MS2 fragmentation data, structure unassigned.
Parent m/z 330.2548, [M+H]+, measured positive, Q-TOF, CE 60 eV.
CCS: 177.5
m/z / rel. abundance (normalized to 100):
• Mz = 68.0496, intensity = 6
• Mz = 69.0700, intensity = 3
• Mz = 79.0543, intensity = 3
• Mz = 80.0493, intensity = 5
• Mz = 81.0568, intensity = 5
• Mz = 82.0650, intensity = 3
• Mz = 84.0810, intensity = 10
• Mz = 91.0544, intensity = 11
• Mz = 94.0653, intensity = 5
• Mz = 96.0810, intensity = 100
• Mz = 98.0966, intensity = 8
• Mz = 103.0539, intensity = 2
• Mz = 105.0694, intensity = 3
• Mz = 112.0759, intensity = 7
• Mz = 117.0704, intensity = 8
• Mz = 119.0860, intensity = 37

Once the [M+H]+ adduct is accounted for, M = 330.2548 - 1.0073 = 329.2475 Da.
Of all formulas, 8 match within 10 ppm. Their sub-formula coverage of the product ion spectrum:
C17H32FN3O2 -1.0 ppm, 70%
C20H31N3O +2.5 ppm, 95%
C18H36NO2P -2.6 ppm, 69%
C13H28FN9 +7.1 ppm, 90%
C17H35N3OS -7.8 ppm, 69%
Most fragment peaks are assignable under C20H31N3O, so it is kept (+2.5 ppm, RDBE 7).
The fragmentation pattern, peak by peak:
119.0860 C9H11+, loss of C11H21N3O
98.0966 C6H12N+, loss of C14H20N2O
96.0810 C6H10N+, loss of C14H22N2O
91.0544 C7H7+, loss of C13H25N3O; benzyl/tropylium
84.0810 C5H10N+, loss of C15H22N2O
Annotation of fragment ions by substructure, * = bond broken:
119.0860 *CCc1ccccc1C
91.0544 *c1ccccc1C
84.0810 *CN1CCCC1
Identification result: N-[2-(2-methylphenyl)ethyl]-2-{2-[(pyrrolidin-1-yl)methyl]pyrrolidin-1-yl}acetamide (C20H31N3O) with SMILES Cc1ccccc1CCNC(=O)CN1CCCC1CN1CCCC1.
